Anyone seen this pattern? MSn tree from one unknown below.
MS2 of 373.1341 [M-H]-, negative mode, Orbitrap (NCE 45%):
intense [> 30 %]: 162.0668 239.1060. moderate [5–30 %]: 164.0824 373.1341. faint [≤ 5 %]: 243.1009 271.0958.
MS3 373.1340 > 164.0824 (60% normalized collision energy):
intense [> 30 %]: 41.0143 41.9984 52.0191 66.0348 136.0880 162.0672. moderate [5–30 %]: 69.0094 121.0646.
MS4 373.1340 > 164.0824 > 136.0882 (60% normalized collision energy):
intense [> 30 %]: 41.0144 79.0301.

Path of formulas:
C18H21N4O3S- -(C10H11NO2S)-> C8H10N3O- -(CO)-> C7H10N3-
Formula	C18H22N4O3S
Smiles	Cc1c(NC(=O)c2ccc(S(=O)(=O)N3CCCC3)cc2)n[nH]c1C1CC1
